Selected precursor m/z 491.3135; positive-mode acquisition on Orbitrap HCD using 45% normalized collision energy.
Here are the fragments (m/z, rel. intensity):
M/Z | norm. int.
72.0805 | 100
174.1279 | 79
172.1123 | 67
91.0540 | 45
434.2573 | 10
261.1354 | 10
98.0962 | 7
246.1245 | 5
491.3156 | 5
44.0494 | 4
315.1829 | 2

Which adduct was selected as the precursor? [M+H]+
Theoretical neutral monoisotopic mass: 490.3056
Q: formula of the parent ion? C28H39N6O2+
Which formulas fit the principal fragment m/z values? 434.2573 C25H32N5O2+; 174.1279 C12H16N+; 172.1123 C12H14N+; 91.0540 C7H7+; 72.0805 C4H10N+
Propose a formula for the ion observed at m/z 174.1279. C12H16N+
To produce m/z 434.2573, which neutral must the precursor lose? C3H7N
Characteristic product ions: 91.0540 = benzyl/tropylium
Proposed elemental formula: C28H38N6O2
Unsaturation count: 13
Class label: Benzylpiperidines
Functional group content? methoxy, tertiary amine, benzene ring, piperidine, pyrimidine
Write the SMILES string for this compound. COc1cc2nc(N3CCCN(C)CC3)nc(NC3CCN(Cc4ccccc4)CC3)c2cc1OC
